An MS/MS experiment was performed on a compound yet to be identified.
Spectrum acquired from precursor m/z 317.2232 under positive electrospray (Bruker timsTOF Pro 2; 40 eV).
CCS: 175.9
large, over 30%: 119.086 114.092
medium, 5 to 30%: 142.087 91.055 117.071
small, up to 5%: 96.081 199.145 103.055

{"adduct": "[M+H]+", "neutral_mass": "316.2151", "precursor_ion": "C19H29N2O2+", "fragments": "199.145 C10H19N2O2+; 142.087 C7H12NO2+; 119.086 C9H11+; 117.071 C9H9+; 114.092 C6H12NO+; 96.081 C6H10N+; 91.055 C7H7+", "diagnostic_ions": "91.055 = benzyl/tropylium", "formula": "C19H28N2O2", "rdbe": "7", "groups": "amide, alcohol, tertiary amine, benzene ring, piperidine", "smiles": "Cc1ccccc1C(C)N1CCC(C(O)C(=O)NC2CC2)CC1"}
